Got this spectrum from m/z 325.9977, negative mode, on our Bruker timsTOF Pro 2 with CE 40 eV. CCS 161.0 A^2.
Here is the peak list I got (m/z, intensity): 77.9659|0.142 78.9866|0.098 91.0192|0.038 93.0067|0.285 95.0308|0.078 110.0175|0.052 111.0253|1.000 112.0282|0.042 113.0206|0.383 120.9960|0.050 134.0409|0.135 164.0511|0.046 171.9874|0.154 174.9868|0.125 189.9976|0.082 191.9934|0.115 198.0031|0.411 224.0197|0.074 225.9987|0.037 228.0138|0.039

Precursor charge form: [M-H]-. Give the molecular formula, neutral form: C10H11F2NO5S2. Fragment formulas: 198.0031 C8H5FNO2S-, 171.9874 C6H3FNO2S-, 113.0206 C6H3F2-. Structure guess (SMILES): O=S1(=O)CC(O)C(NS(=O)(=O)c2c(F)cccc2F)C1.
